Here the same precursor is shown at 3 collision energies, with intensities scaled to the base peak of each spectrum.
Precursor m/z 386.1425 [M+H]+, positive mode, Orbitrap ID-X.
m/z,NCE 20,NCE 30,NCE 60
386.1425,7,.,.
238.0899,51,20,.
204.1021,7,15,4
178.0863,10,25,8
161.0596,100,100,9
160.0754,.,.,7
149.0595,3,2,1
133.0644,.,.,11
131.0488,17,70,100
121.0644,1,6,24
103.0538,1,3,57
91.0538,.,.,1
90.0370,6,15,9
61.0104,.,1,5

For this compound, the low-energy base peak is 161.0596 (C10H9O2+) and the high-energy base peak is 131.0488 (C9H7O+).
formula	C21H23NO4S
smiles	COc1ccccc1CC(=O)N1CCSC(c2ccc3c(c2)OCO3)CC1
